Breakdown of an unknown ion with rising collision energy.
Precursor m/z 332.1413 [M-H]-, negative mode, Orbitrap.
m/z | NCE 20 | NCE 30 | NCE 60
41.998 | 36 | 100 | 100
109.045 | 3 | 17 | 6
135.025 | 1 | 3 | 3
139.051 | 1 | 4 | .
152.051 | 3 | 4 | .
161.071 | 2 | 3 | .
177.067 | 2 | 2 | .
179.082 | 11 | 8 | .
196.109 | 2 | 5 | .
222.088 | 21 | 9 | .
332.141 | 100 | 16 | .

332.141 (C17H19FN3O3-) dominates at low energy and 41.998 (CNO-) at high energy.
FRAGMENTS: 222.088 C10H12N3O3-, 179.082 C9H11N2O2-, 109.045 C7H6F-, 41.998 CNO-
FORMULA: C17H20FN3O3
SMILES: Cc1noc(C2CC(O)C(CNC(=O)Cc3ccc(F)cc3)C2)n1
